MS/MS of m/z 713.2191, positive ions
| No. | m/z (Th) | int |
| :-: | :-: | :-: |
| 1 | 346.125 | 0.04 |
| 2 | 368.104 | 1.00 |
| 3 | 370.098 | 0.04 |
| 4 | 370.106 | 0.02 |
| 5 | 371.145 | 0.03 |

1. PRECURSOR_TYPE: [2M+Na]+
2. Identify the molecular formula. C17H19N3O3S
3. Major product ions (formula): 368.104 C17H19N3NaO3S+
4. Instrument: Bruker timsTOF Pro 2
5. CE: stepped 20/40/60 eV
6. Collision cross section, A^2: 258.6
